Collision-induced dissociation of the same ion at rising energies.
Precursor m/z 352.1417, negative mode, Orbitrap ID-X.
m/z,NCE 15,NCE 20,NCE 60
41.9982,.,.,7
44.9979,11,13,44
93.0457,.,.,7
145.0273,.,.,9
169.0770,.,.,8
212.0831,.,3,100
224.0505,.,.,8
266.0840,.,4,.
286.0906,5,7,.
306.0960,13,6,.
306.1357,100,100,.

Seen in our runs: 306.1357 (C17H16N5O-) tops the low-energy scan, 212.0831 (C12H10N3O-) tops the high-energy scan.
adduct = [M+HCOO]-
formula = C17H17N5O
smiles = Cc1cnc(C(=O)Nc2cccc(-c3nc(C)c(C)[nH]3)c2)cn1
